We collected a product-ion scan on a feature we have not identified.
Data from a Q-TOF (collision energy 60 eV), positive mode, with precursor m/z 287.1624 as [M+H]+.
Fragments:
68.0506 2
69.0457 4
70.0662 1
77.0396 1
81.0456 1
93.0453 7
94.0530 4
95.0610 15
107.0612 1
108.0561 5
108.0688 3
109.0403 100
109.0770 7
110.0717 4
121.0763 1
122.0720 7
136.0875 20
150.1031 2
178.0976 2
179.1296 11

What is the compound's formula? C14H18N6O
Output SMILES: Cc1cc(C(=O)N2CCN(c3ccnc(C)n3)CC2)[nH]n1
